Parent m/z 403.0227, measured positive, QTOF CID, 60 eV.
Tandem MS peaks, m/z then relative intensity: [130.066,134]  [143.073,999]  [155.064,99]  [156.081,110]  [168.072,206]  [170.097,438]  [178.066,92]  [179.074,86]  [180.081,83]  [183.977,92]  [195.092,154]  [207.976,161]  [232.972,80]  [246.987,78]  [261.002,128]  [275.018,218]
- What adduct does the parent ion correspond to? [M+H]+
- Theoretical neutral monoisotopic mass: 402.0150
- Precursor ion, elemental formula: C17H16BrN4OS+
- Peak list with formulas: 207.976 C9H7BrN+; 170.097 C12H12N+
- m/z 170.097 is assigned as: C12H12N+
- Identify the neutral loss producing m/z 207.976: C8H9N3OS
- Which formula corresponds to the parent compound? C17H15BrN4OS
- What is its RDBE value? 12
- Which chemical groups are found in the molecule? aniline nitrogen, benzene ring, pyrimidine, aryl bromide
- Proposed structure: C1CCCC2c3cc(Br)ccc3N(c3nn4c(=O)ccnc4s3)C12
